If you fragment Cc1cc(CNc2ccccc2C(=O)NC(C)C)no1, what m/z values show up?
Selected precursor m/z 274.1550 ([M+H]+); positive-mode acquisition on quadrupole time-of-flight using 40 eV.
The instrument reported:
77.0399 / 12 [C6H5+], 104.0504 / 11 [C7H6N+], 105.0343 / 10 [C7H5O+], 106.0662 / 3 [C7H8N+], 116.0503 / 5 [C8H6N+], 120.0451 / 3 [C7H6NO+], 131.0613 / 4 [C8H7N2+], 132.0450 / 100 [C8H6NO+]
144.0450 / 30 [C9H6NO+], 145.0768 / 7 [C9H9N2+], 155.0609 / 6 [C10H7N2+], 156.0688 / 12 [C10H8N2+], 167.0608 / 4 [C11H7N2+], 169.0768 / 5 [C11H9N2+], 173.0717 / 34 [C10H9N2O+]
